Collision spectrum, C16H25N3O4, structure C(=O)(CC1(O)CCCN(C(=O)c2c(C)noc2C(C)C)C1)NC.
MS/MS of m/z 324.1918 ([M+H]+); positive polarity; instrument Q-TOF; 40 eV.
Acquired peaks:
above 30% of base peak: 152.072 [C8H10NO2+]. 5-30%: 138.089	96.080 [C6H10N+]	85.067 [C5H9O+]	82.029 [C4H4NO+]	71.049 [C4H7O+]. below 5%: 245.132 [C14H17N2O2+]	181.137 [C10H17N2O+]	158.081	158.072	146.056	126.093 [C7H12NO+]	124.073	109.076 [C6H9N2+]	99.066	98.060 [C5H8NO+]	84.080 [C5H10N+]	84.045 [C4H6NO+]	82.066 [C5H8N+]	67.043 [C4H5N+].
Ion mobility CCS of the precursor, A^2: 175.3
